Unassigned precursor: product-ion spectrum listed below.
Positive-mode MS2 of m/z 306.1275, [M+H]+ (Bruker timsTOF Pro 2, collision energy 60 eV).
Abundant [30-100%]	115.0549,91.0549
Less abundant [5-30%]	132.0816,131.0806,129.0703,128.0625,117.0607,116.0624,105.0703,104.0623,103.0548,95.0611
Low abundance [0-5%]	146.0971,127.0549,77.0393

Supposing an [M+H]+ ion, M works out to 306.1275 - 1.0073 = 305.1202 Da.
Of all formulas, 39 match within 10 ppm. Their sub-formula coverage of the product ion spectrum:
C15H19N3O2S +1.4 ppm, 100%
C8H16FN9OS +6.5 ppm, 100%
C15H16FN3O3 +8.7 ppm, 96%
Parsimony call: C15H19N3O2S (+1.4 ppm, RDBE 8) beats C8H16FN9OS, which covers the fragments equally but needs more heteroatom kinds.
Explaining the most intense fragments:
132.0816 C9H10N+, loss of C6H10N2O2S
129.0703 C10H9+, loss of C5H11N3O2S
128.0625 C10H8+, loss of C5H12N3O2S
116.0624 C9H8+, loss of C6H12N3O2S
115.0549 C9H7+, loss of C6H13N3O2S
105.0703 C8H9+, loss of C7H11N3O2S
103.0548 C8H7+, loss of C7H13N3O2S
95.0611 C5H7N2+, loss of C10H13NO2S
91.0549 C7H7+, loss of C8H13N3O2S; benzyl/tropylium
Identity: 2-[(1-ethyl-1H-imidazol-4-yl)sulfonyl]-1-methyl-1,2,3,4-tetrahydroisoquinoline, C15H19N3O2S, structure CCn1cnc(S(=O)(=O)N2CCc3ccccc3C2C)c1.
Note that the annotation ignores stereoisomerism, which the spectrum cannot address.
